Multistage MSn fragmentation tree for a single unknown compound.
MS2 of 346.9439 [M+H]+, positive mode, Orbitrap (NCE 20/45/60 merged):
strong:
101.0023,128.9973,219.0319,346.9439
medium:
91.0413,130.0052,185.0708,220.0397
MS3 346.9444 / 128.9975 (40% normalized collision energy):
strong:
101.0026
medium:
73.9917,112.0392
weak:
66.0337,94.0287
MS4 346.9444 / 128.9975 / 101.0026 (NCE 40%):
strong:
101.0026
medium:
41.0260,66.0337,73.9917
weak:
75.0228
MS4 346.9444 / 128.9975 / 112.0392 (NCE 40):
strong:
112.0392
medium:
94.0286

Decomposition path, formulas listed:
C11H9ClIN2O+, minus C6H5IN gives C5H4ClNO+, minus CO gives C4H4ClN+
{"formula": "C11H8ClIN2O", "name": "3-((2-chloropyridin-4-yl)oxy)-6-iodo-2-methylpyridine", "smiles": "Cc1nc(I)ccc1Oc1ccnc(Cl)c1"}
